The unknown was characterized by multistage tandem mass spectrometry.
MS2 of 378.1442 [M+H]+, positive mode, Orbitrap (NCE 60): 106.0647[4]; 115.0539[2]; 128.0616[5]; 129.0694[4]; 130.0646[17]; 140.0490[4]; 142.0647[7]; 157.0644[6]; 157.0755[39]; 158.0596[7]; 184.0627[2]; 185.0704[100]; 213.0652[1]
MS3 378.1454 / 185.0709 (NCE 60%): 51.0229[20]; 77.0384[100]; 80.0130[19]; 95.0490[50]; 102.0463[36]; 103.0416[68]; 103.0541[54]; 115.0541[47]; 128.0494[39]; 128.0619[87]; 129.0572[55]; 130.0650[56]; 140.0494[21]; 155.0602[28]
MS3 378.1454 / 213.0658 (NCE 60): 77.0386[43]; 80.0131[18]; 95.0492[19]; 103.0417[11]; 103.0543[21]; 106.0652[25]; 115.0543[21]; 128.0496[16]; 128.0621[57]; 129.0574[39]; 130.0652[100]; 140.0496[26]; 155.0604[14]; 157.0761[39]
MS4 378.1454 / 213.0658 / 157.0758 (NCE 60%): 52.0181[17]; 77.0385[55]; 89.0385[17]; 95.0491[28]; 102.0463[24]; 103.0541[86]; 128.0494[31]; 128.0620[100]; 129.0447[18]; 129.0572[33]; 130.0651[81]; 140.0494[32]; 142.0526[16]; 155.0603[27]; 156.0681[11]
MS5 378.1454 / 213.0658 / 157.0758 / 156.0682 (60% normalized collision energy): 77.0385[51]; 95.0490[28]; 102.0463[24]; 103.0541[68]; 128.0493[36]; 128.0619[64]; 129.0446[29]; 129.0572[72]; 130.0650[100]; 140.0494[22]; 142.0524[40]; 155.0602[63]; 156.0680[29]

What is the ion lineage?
C21H20N3O4+, minus C10H11NO3 gives C11H9N2O+
C21H20N3O4+, minus C9H11NO2 gives C12H9N2O2+, minus C2O2 gives C10H9N2+, minus H gives C10H8N2+
Question: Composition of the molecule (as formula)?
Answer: C21H19N3O4
Question: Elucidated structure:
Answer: O=C(Cn1nc(-c2ccccc2)ccc1=O)NC(Cc1ccccc1)C(=O)O
